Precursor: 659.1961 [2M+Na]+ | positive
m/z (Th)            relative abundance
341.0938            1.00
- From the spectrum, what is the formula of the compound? C16H18N2O3S
- Which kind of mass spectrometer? Bruker timsTOF Pro 2
- Collision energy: 40 eV
- Collision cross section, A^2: 245.6
